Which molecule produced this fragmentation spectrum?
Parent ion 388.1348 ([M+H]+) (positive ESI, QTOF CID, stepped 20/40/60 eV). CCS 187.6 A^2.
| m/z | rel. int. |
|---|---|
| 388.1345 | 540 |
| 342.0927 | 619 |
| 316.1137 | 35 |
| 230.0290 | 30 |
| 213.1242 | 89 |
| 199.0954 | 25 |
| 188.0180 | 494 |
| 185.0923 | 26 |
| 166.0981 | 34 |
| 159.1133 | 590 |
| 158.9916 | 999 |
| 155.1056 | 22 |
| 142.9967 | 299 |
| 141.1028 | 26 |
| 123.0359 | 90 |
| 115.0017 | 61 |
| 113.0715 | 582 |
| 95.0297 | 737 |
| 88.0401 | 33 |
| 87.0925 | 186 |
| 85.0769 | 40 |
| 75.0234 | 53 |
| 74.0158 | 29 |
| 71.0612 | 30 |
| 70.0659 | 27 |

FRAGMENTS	342.0927 C14H17FN3O4S+; 188.0180 C7H7FNO2S+; 159.1133 C7H15N2O2+; 158.9916 C6H4FO2S+; 142.9967 C6H4FOS+; 113.0715 C5H9N2O+; 95.0297 C6H4F+; 87.0925 C4H11N2+
FORMULA	C16H22FN3O5S
SMILES	CCOC(=O)N1CCN(C(=O)CCNS(=O)(=O)c2ccc(F)cc2)CC1
